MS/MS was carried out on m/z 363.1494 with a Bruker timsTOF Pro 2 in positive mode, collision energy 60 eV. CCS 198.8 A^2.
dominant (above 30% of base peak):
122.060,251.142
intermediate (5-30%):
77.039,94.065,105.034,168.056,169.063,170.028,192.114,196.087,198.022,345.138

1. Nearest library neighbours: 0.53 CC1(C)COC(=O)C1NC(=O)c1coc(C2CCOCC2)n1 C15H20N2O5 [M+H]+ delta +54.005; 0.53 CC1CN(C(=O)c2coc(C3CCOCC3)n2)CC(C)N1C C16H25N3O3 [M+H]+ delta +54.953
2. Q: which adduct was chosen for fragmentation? [M+H]+
3. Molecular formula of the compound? C17H22N4O3S
4. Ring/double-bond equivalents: 9
5. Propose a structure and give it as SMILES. CNS(=O)(=O)c1cccc(C(=O)Nc2cc(C3CCCCC3)[nH]n2)c1
